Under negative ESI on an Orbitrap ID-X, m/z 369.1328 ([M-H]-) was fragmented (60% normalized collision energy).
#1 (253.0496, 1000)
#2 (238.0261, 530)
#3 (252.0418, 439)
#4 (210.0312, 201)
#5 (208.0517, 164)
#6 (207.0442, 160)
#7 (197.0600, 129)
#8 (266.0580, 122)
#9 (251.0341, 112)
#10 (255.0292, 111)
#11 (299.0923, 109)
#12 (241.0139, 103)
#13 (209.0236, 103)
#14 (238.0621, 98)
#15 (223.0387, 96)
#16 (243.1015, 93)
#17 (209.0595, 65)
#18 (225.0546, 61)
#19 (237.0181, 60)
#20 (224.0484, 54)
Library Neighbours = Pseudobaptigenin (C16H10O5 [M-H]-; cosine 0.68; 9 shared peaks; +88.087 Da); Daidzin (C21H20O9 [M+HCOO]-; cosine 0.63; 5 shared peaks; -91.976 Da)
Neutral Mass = 370.1416
Candidate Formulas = C15H31O4PS2 (-0.2 ppm), C17H24ClFN4S (+1.8 ppm), C14H27O9P (+2.2 ppm), C21H22O6 (-4.2 ppm); 46 CHNOPSFCl formulas within 5 ppm
Formula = C21H22O6
Precursor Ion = C21H21O6-
Fragments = 299.0923 C17H15O5-; 266.0580 C16H10O4-
Groups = carboxylic acid; methoxy; benzene ring
Smiles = CCOc1cc2c(C(=O)O)cc3ccc(OC)c(OCC)c3c2cc1OC
